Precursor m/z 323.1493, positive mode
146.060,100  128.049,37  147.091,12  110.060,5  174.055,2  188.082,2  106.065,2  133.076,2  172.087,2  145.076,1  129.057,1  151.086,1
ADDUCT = [M+H]+
FORMULA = C18H18N4O2
FRAGMENTS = 128.049 C9H6N+; 110.060 C6H8NO+
RDBE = 12
SMILES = Nc1cc(C2CCN(C(=O)c3nccc4ccccc34)CC2)no1
NAME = 3-[1-(ISOQUINOLINE-1-CARBONYL)PIPERIDIN-4-YL]-1,2-OXAZOL-5-AMINE
INSTRUMENT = Orbitrap ID-X
COLLISION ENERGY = NCE 60%
